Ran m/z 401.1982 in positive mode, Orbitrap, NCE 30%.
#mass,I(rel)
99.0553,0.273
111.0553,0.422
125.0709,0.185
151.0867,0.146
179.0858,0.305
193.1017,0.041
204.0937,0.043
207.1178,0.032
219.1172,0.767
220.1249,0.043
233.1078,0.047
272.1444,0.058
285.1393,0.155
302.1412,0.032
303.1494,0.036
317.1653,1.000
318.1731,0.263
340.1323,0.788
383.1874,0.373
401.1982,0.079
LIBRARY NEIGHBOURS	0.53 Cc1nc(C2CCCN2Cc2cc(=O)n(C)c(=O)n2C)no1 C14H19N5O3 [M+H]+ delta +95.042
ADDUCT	[M+H]+
FORMULA	C24H24N4O2
PRECURSOR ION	C24H25N4O2+
GROUPS	alcohol; nitrile; benzene ring; pyrazole
NAME	SHIN1
SMILES	Cc1[nH]nc2c1C(c1cc(CO)cc(-c3ccccc3)c1)(C(C)C)C(C#N)=C(N)O2
